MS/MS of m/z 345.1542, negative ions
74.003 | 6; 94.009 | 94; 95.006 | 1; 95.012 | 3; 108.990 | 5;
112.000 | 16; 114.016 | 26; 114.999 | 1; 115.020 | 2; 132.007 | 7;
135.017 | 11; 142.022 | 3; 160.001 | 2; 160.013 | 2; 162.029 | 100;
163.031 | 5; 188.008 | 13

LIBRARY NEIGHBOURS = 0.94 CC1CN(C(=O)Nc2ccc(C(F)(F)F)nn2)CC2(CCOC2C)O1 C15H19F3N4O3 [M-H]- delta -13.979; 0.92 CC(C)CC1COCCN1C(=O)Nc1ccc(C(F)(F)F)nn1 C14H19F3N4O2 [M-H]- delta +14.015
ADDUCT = [M-H]-
NEUTRAL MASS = 346.1617
FORMULA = C15H21F3N4O2
FRAGMENTS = 188.008 C6HF3N3O-; 162.029 C5H3F3N3-; 132.007 C5HF3N-; 114.016 C5H2F2N-; 112.000 C5F2N-
NAME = 3-cyclohexyl-3-(2-hydroxypropyl)-1-[6-(trifluoromethyl)pyridazin-3-yl]urea
SMILES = CC(O)CN(C(=O)Nc1ccc(C(F)(F)F)nn1)C1CCCCC1
INSTRUMENT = Bruker timsTOF Pro 2
COLLISION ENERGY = 60 eV
CCS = 182.4
